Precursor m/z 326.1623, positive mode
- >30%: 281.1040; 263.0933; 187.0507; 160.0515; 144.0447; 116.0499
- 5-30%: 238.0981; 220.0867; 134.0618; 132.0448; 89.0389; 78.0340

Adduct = [M+H]+
Candidate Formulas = C17H19N5O2 (+3.5 ppm), C13H24FNO7 (+4.1 ppm), C12H20ClN9 (+6.2 ppm), C14H23N5O2S (-6.8 ppm); 29 CHNOPSFCl formulas within 10 ppm
Formula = C17H19N5O2
Fragments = 281.1040 C15H13N4O2+, 144.0447 C9H6NO+, 116.0499 C8H6N+
Groups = amide; aniline nitrogen; benzene ring; pyridine
Smiles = CN(C)C(=O)c1ccccc1NCCn1nc2ccccn2c1=O
Instrument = Bruker timsTOF Pro 2
Collision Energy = 20/40/60 eV combined
Ccs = 167.4
